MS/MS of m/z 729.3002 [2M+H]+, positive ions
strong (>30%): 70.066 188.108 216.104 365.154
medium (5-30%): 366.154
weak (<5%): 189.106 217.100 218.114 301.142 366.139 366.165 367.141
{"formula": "C18H24N2O4S", "precursor_ion": "C36H49N4O8S2+", "smiles": "CN(C(=O)C1CCCN1C(=O)Cc1ccccc1)C1CCS(=O)(=O)C1", "instrument": "Bruker timsTOF Pro 2", "collision_energy": "20/40/60 eV combined"}
